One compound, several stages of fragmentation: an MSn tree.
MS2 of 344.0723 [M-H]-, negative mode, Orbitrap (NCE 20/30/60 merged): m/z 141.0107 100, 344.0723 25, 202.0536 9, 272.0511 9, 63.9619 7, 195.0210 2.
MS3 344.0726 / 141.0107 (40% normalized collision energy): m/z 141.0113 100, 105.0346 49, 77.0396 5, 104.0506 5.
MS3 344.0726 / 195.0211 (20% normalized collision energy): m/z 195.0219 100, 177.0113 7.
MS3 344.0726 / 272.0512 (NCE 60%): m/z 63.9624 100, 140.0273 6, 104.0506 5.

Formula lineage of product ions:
C15H19ClNO4S-, minus C8H13NO3S gives C7H6ClO-
C15H19ClNO4S-, minus C5H11NO2S gives C10H8ClO2-
C15H19ClNO4S-, minus C3H4O2 gives C12H15ClNO2S-
{"formula": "C15H20ClNO4S", "smiles": "Cc1ccc(Cl)c(OC(C)C(=O)NC2CCS(=O)(=O)CC2)c1"}
